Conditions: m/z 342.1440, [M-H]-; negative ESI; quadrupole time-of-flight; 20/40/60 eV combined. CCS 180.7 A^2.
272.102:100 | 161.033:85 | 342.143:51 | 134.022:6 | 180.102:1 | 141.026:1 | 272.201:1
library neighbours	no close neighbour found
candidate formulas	C16H20F3N3O2 (+1.5 ppm), C14H17N9O2 (+2.2 ppm), C14H19F6N3 (+8.6 ppm); 52 CHNOPSFCl formulas within 10 ppm
formula	C16H20F3N3O2
fragments	272.102 C12H13F3N3O-; 161.033 C6H4F3N2-
smiles	CCCC(=O)N1CCCCC1C(=O)Nc1cc(C(F)(F)F)ccn1
